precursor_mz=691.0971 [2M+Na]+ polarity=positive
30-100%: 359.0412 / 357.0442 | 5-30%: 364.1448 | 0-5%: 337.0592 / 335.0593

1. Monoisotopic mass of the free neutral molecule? 334.0543
2. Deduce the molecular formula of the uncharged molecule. C16H15ClN2O2S
3. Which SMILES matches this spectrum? CN(C(=O)c1cccs1)C1CCN(c2ccccc2Cl)C1=O
4. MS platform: Bruker timsTOF Pro 2
5. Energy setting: stepped 20/40/60 eV
6. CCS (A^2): 242.9
